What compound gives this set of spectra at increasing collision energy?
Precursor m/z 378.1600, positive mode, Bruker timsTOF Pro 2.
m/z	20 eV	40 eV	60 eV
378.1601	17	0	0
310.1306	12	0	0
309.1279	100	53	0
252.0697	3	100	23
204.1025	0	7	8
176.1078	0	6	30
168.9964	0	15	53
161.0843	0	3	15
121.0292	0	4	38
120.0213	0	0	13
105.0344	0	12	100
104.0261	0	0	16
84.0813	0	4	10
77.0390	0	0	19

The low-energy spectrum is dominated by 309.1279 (C15H21N2O3S+), the high-energy spectrum by 105.0344 (C7H5O+).
Which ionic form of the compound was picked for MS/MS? [M+H]+. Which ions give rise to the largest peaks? 309.1279 C15H21N2O3S+, 252.0697 C12H14NO3S+, 168.9964 C7H5O3S+, 105.0344 C7H5O+, 84.0813 C5H10N+, 77.0390 C6H5+. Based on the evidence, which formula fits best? C17H23N5O3S. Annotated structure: C(CNC(=O)c1cccc(S(=O)(=O)N2CCCCC2)c1)Cn1ccnn1.
